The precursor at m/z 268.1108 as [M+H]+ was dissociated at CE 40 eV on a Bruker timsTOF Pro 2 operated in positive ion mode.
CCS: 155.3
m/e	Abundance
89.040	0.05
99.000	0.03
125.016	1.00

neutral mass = 267.1026
candidate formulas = C12H17N3O2S (-2.3 ppm), C14H18ClNO2 (+3.4 ppm), C9H15F6NO (-8.5 ppm); 21 CHNOPSFCl formulas within 10 ppm
formula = C14H18ClNO2
fragments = 125.016 C7H6Cl+, 89.040 C7H5+
smiles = O=C(O)CN(Cc1ccccc1Cl)C1CCCC1
